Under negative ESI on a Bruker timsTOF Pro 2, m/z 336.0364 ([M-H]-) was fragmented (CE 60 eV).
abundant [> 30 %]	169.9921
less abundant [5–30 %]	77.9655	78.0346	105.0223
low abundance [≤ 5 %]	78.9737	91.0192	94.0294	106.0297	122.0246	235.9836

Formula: C12H13F2NO6S
Smiles: CC(C)(CC(=O)O)NS(=O)(=O)c1ccc2c(c1)OC(F)(F)O2
